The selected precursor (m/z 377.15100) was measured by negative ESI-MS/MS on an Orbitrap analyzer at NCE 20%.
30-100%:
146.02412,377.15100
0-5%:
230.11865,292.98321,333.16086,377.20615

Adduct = [M-H]-
Neutral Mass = 378.1580
Candidate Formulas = C22H22N2O4 (+0.8 ppm), C15H28ClN4O3P (-1.3 ppm), C20H24F2N2OS (+1.4 ppm), C23H18N6 (-2.7 ppm), C14H27Cl2F3N4 (+4.7 ppm); 49 CHNOPSFCl formulas within 5 ppm
Formula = C22H22N2O4
Smiles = CC(C)(C(=O)NCc1cccc2c1CCOC2)N1C(=O)c2ccccc2C1=O
